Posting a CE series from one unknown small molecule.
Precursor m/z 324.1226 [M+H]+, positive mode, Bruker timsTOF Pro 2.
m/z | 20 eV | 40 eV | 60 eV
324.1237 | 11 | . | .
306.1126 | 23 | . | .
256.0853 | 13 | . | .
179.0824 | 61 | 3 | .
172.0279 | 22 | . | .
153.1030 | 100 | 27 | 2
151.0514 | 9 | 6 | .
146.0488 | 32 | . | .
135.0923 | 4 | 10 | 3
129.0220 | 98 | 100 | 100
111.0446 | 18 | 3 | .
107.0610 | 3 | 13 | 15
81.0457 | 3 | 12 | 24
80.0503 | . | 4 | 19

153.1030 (C8H13N2O+) rules the low-energy spectrum, and 129.0220 (C5H6ClN2+) rules the high-energy one.
- Composition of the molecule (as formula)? C14H18ClN5O2
- Canonical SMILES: Cn1cc(Cl)c(CNC(=O)C2CCCOC2c2cn[nH]c2)n1
